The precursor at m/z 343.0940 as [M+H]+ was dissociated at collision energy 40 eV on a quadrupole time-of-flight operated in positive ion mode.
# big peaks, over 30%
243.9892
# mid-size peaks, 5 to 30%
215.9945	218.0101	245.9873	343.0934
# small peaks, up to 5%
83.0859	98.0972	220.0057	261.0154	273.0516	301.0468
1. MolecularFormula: C18H18N2OS2
2. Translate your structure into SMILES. CC1CCC(C)N1C(=O)c1ccc(-c2nc3ccccc3s2)s1
